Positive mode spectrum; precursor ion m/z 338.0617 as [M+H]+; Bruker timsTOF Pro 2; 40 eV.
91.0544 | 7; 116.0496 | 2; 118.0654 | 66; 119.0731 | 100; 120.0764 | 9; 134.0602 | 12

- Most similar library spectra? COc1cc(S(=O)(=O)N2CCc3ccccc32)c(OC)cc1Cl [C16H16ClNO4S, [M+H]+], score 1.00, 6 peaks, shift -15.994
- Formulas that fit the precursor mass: C16H16ClNO3S (+1.4 ppm), C19H9F2NO3 (-1.9 ppm), C14H12FN3O4S (+3.5 ppm), C11H10F3N3O6 (+6.7 ppm), C11H8FN7O5 (-7.9 ppm); 101 CHNOPSFCl formulas within 10 ppm
- Neutral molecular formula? C16H16ClNO3S
- Motif-indicating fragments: 91.0544 = benzyl/tropylium
- Contained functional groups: methoxy, aniline nitrogen, sulfonamide, benzene ring, aryl chloride
- Structural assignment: COc1cc(C)c(Cl)cc1S(=O)(=O)N1CCc2ccccc21
